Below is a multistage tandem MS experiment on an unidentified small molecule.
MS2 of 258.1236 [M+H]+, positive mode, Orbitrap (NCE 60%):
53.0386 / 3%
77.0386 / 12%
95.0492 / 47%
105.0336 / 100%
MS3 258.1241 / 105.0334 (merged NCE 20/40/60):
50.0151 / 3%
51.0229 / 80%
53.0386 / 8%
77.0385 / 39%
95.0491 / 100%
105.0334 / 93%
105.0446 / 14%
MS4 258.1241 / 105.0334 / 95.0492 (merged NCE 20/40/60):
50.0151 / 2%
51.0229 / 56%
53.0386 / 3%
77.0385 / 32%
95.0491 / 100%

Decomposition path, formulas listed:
C14H16N3O2+, minus C7H11N3O gives C7H5O+
Formula: C14H15N3O2. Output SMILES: Cc1nnc(C2CCCN2C(=O)c2ccccc2)o1.
